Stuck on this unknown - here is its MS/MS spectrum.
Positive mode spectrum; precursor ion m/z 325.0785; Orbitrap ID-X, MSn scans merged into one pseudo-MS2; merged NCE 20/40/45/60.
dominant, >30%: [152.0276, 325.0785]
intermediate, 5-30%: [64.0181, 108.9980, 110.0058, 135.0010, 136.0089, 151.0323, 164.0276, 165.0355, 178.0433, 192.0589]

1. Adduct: [M+H]+
2. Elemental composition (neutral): C13H16N4O2S2
3. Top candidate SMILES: O=S(=O)(C1CC1)N1CCN(c2ncnc3sccc23)CC1
